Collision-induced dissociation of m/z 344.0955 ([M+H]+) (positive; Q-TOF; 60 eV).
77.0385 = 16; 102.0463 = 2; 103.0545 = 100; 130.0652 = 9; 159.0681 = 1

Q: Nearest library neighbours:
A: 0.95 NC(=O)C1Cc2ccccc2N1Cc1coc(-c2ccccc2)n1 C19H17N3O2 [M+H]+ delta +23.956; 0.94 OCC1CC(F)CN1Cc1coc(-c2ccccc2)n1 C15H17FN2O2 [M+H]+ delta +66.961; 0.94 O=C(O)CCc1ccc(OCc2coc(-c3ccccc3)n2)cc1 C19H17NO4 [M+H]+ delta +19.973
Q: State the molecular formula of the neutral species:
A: C18H17NO4S
Q: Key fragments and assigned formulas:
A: 130.0652 C9H8N+; 103.0545 C8H7+; 77.0385 C6H5+
Q: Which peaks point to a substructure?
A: 77.0385 = phenyl
Q: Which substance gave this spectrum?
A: 4-[(2-phenoxyethanesulfonyl)methyl]-2-phenyl-1,3-oxazole
Q: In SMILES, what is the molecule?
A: c1oc(-c2ccccc2)nc1CS(=O)(=O)CCOc1ccccc1
